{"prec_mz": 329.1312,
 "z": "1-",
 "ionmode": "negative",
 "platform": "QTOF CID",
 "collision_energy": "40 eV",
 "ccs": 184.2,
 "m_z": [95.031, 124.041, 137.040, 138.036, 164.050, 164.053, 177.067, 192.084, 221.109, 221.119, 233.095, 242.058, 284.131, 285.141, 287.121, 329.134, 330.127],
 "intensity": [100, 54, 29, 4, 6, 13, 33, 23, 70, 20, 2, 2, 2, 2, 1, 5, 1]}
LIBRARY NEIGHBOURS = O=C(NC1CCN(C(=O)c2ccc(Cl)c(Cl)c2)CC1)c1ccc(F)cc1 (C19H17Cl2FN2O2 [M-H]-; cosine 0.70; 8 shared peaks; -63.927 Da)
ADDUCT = [M-H]-
CANDIDATE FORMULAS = C18H19FN2O3 (+1.5 ppm), C8H17F3N8O3 (+2.7 ppm), C10H26N4O4S2 (-3.2 ppm), C13H25F2O5P (-6.9 ppm); 57 CHNOPSFCl formulas within 10 ppm
FORMULA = C18H19FN2O3
FRAGMENTS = 221.109 C12H14FN2O-; 192.084 C11H11FNO-; 177.067 C9H9N2O2-; 164.053 C9H7FNO-; 138.036 C7H5FNO-; 137.040 C8H6FO-; 95.031 C6H4F-
NAME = 4-fluoro-N-[1-(2-methylfuran-3-carbonyl)piperidin-4-yl]benzamide
SMILES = c1cc(C(=O)N2CCC(NC(=O)c3ccc(F)cc3)CC2)c(C)o1
